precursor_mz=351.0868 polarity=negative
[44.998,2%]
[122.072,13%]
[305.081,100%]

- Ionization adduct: [M+HCOO]-
- Formula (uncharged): C14H15ClN4O2
- Note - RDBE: 9
- Library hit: N-(5-CHLORO-2-METHOXYPHENYL)-1H,4H,5H,6H,7H-IMIDAZO[4,5-C]PYRIDINE-5-CARBOXAMIDE
- Enter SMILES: N1(C(=O)Nc2cc(Cl)ccc2OC)CCc2nc[nH]c2C1
- MS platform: Orbitrap ID-X
- Collision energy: NCE 15
